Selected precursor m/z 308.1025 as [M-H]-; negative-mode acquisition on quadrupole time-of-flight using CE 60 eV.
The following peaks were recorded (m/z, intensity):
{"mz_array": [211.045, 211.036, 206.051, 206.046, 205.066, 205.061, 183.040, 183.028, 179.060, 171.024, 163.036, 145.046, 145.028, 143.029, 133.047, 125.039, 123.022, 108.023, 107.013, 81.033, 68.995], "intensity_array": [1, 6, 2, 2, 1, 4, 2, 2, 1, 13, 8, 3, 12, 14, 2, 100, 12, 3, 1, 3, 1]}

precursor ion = C15H13F3N3O-
fragments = 163.036 C10H5F2-; 145.046 C10H6F-; 145.028 C7H4F3-; 143.029 C10H4F-; 125.039 C10H5-; 123.022 C10H3-
formula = C15H14F3N3O
groups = amide, benzene ring, pyrazole, trifluoromethyl
smiles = Cn1cc(NC(=O)C2CC2c2ccccc2C(F)(F)F)cn1
